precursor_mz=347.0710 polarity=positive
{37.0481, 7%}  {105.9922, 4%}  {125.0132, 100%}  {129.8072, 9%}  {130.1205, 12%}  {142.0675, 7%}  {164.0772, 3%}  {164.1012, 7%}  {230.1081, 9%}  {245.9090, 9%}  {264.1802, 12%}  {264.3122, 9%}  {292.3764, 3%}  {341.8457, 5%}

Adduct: [M+H]+
Formula: C16H12ClFN4O2
Name: 5-({[5-(3-chlorophenyl)-1,2,4-oxadiazol-3-yl]methyl}amino)-2-fluorobenzamide
Smiles: NC(=O)c1cc(NCc2noc(-c3cccc(Cl)c3)n2)ccc1F
Instrument: Bruker timsTOF Pro 2
Collision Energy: 60 eV
Ccs: 203.3
